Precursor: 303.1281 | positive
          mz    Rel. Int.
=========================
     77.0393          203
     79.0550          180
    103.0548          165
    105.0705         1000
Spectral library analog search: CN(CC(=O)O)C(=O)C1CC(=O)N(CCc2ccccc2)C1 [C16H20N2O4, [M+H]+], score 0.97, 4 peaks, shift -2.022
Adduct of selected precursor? [M+H]+
Possible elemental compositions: C15H24ClO2P (+1.9 ppm), C15H18N4OS (+2.3 ppm), C10H13F3N8 (-2.3 ppm), C7H17ClF2N8O (+8.7 ppm), C19H20ClF (-9.7 ppm); 40 CHNOPSFCl formulas within 10 ppm
Provide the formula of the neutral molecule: C15H18N4OS
Major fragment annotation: 105.0705 C8H9+, 79.0550 C6H7+, 77.0393 C6H5+
What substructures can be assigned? amide, tertiary amine, benzene ring
Assigned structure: C1CC1N(CC(=O)Nc1nncs1)Cc1cccc(C)c1
MS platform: Bruker timsTOF Pro 2
Collision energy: 60 eV
Collision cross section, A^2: 168.7
